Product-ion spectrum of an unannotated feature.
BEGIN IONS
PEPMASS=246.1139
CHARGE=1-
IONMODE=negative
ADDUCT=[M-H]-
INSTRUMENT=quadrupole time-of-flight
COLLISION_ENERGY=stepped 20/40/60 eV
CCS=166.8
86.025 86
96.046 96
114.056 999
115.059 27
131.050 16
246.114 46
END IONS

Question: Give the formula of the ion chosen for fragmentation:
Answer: C14H16NO3-
Question: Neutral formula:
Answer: C14H17NO3
Question: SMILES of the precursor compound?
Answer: Cc1ccc(CC(=O)NC2(C(=O)O)CCC2)cc1
